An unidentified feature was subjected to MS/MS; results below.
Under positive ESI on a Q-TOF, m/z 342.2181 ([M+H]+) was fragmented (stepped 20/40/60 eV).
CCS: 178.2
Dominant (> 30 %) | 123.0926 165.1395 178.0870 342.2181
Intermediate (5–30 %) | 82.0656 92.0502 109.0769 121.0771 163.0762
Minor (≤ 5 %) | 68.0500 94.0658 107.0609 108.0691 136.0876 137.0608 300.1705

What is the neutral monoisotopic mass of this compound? 341.2103. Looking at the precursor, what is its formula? C20H28N3O2+. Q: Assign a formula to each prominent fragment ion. 178.0870 C10H12NO2+, 165.1395 C10H17N2+, 123.0926 C7H11N2+. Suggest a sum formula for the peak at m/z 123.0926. C7H11N2+. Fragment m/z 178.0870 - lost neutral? C10H16N2. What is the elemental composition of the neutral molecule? C20H27N3O2. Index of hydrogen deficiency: 9. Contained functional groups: secondary amine; aniline nitrogen; benzene ring; pyridine. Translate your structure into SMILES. c1c(C(C)NCc2ccc(N(C)C(C)C)nc2)ccc2c1OCCO2.
